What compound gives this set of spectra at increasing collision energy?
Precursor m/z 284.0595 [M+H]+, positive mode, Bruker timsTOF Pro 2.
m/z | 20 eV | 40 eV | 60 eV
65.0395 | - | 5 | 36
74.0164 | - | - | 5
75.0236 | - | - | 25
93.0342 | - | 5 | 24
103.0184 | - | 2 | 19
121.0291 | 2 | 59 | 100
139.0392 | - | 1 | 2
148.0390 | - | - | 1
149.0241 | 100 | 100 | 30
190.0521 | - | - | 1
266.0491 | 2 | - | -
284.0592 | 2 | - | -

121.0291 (C7H5O2+) becomes the base peak at high energy, while 149.0241 (C8H5O3+) holds that role at low energy.
fragments: 149.0241 C8H5O3+; 121.0291 C7H5O2+; 103.0184 C7H3O+; 93.0342 C6H5O+; 75.0236 C6H3+
formula: C12H13NO5S
smiles: O=C(O)c1cccc(C(=O)NC2CCS(=O)(=O)C2)c1
